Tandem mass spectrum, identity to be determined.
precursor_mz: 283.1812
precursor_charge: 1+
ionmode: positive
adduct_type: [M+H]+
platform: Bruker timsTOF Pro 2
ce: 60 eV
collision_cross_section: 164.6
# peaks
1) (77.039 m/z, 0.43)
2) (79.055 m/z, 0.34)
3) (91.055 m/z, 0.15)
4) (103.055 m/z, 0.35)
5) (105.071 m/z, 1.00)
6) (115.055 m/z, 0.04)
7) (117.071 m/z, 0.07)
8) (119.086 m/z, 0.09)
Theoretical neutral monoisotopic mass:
282.1732
Formula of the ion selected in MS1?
C18H23N2O+
What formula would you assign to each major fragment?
105.071 C8H9+, 103.055 C8H7+, 77.039 C6H5+
Which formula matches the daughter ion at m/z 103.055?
C8H7+
Single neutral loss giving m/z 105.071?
C10H14N2O
Diagnostic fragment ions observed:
91.055 = benzyl/tropylium; 77.039 = phenyl
Neutral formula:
C18H22N2O
rdbe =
9
Functional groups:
urea; benzene ring
Structure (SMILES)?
Cc1ccc(CNC(=O)NCCc2ccccc2C)cc1
Title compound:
1-[2-(2-methylphenyl)ethyl]-3-[(4-methylphenyl)methyl]urea
